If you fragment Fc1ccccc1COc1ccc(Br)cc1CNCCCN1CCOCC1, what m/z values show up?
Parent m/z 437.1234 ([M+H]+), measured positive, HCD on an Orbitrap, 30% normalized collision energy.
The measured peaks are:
Large, over 30% | 109.0445 [C7H6F+] / 128.1067 [C7H14NO+]
Medium, 5 to 30% | 100.0754 [C5H10NO+] / 214.0787 [C14H11FO+] / 292.9971 [C14H11BrFO+] / 350.0544 / 437.1227 [C21H27BrFN2O2+]
Small, up to 5% | 241.0094 [C10H12BrNO+]
